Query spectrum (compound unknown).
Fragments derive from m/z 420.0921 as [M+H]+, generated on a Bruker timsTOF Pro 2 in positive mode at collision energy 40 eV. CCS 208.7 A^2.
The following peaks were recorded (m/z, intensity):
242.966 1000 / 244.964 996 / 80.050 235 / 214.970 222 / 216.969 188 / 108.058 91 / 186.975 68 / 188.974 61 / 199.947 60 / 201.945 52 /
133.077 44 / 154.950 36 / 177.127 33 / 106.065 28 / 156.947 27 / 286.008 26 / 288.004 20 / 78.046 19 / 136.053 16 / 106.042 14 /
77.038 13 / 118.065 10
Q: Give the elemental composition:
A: C19H22BrN3O3
Q: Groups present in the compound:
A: amide, methoxy, tertiary amine, benzene ring, pyridine, piperazine, aryl bromide
Q: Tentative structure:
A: C(=O)(c1cc(OC)c(Br)c(OC)c1)N1CCN(Cc2ccncc2)CC1
Q: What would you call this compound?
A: 1-(4-bromo-3,5-dimethoxybenzoyl)-4-[(pyridin-4-yl)methyl]piperazine
